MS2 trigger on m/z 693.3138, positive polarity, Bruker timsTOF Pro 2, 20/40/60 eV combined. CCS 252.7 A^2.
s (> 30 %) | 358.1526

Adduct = [2M+Na]+
Neutral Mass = 335.1634
Formula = C20H21N3O2
Fragments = 358.1526 C20H21N3NaO2+
Rdbe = 12
